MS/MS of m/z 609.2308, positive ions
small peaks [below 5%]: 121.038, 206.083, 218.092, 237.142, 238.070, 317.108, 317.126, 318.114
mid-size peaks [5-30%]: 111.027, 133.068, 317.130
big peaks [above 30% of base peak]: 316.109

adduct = [2M+Na]+
neutral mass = 293.1198
formula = C14H19N3O2S
precursor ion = C28H38N6NaO4S2+
groups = amide; tertiary amine; thiophene
smiles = Cc1cc(NC(=O)C(C)N(C)Cc2ccc(C)s2)on1
instrument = Bruker timsTOF Pro 2
collision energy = 20/40/60 eV combined
